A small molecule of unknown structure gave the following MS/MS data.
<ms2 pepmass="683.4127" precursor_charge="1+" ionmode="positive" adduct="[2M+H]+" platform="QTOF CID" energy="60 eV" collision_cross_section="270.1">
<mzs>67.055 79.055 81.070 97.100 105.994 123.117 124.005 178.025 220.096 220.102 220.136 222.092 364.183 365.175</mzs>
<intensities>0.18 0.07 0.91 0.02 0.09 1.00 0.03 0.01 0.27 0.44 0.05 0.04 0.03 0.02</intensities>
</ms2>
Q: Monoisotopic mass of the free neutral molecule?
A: 341.2025
Q: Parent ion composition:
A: C36H63N2O6S2+
Q: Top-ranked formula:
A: C18H31NO3S
Q: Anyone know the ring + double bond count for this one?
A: 4
Q: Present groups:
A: amide, sulfone
Q: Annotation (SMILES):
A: CC(NC(=O)CS(=O)(=O)CC1CCCCC1)C1CC2CCC1C2
